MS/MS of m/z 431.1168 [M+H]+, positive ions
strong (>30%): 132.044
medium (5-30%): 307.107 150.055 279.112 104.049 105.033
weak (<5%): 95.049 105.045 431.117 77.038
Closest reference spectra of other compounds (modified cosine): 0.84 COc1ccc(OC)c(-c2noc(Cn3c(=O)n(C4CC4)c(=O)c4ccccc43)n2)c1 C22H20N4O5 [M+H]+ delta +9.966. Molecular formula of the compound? C23H18N4O3S. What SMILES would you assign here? Cc1ccc(C)c(-n2c(=O)c3ccccc3n(Cc3nc(-c4cccs4)no3)c2=O)c1. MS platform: Orbitrap ID-X. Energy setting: merged NCE 20/30/60.
